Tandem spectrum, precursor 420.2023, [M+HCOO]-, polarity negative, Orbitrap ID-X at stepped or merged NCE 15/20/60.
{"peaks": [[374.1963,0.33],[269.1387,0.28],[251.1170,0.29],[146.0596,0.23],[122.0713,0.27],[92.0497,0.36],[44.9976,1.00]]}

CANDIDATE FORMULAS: C16H30ClN5O3 (+1.0 ppm), C15H30N5O4P (+1.5 ppm), C14H29N7O3S (-3.1 ppm), C14H26F5N5O (-4.4 ppm), C22H25N5O (-4.8 ppm); 22 CHNOPSFCl formulas within 5 ppm
FORMULA: C22H25N5O
PRECURSOR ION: C23H26N5O3-
GROUPS: amide; benzene ring; pyridine; pyrimidine
SMILES: c1ccccc1CC(Nc1nc(C)cc(C)n1)C(=O)NCCc1ccncc1
